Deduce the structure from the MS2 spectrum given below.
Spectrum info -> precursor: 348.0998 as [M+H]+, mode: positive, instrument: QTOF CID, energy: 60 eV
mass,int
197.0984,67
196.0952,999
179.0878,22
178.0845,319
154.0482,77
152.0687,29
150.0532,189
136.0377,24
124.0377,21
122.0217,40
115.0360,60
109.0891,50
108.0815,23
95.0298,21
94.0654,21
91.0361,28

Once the [M+H]+ adduct is accounted for, M = 348.0998 - 1.0073 = 347.0925 Da.
Accurate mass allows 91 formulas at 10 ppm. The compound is C14H16F3N3O2S (+2.9 ppm, 7 rings plus double bonds).
Here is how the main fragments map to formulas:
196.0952 C8H13F3NO+, loss of C6H4N2OS
178.0845 C8H11F3N+, loss of C6H6N2O2S
154.0482 C5H7F3NO+, loss of C9H10N2OS
150.0532 C6H7F3N+, loss of C8H10N2O2S
115.0360 C3H6F3O+, loss of C11H11N3OS
Which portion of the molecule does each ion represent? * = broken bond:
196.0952 *C(C)N1CCCC(O)(C(F)(F)F)C1
178.0845 *C(C)N1CCCC(*)(C(F)(F)F)C1
150.0532 *N1CCCC(*)(C(F)(F)F)C1
So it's C(F)(F)(F)C1(O)CCCN(C(C)c2nc(-c3cccs3)no2)C1, which fits C14H16F3N3O2S.
This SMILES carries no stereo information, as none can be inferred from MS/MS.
